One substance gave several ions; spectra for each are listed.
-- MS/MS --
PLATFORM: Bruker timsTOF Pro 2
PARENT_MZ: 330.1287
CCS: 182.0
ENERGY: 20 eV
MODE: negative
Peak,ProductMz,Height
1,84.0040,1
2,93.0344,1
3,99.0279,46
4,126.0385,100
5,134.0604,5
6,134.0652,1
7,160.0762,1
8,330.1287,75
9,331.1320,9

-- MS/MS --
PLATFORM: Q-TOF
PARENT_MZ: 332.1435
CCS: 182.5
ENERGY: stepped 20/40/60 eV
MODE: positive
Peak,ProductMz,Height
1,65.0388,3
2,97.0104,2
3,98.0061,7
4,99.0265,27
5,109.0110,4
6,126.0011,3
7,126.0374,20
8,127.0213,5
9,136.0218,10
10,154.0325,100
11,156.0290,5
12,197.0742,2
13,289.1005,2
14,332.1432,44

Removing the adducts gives 331.1360 from 330.1287 as [M-H]-, 331.1362 from 332.1435 as [M+H]+.
Question: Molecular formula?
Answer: C17H21N3O2S
Question: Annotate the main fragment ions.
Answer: from the [M-H]- precursor, 134.0604 C8H8NO-, 126.0385 C6H8NS-
Question: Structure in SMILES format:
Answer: CC(C)c1ncsc1C(=O)N1CCN(c2ccccc2O)CC1
